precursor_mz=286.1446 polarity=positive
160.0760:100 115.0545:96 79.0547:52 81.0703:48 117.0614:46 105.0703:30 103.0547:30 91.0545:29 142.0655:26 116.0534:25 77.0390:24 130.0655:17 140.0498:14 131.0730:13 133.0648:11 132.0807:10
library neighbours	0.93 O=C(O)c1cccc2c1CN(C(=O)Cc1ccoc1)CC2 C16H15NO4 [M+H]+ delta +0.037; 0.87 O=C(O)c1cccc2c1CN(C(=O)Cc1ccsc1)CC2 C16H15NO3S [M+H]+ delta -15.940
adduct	[M+H]+
neutral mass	285.1365
candidate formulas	C17H19NO3 (+2.9 ppm), C15H21F2NS (+3.7 ppm), C7H17F2N7O3 (+4.3 ppm), C15H16FN5 (-5.8 ppm), C14H23NO3S (-8.9 ppm); 24 CHNOPSFCl formulas within 10 ppm
formula	C17H19NO3
fragments	160.0760 C10H10NO+; 115.0545 C9H7+; 79.0547 C6H7+
diagnostic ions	91.0545 = benzyl/tropylium, 77.0390 = phenyl
rdbe	9
smiles	O=C(O)c1cccc2c1CN(C(=O)C1CC=CCC1)CC2
instrument	Bruker timsTOF Pro 2
collision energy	60 eV
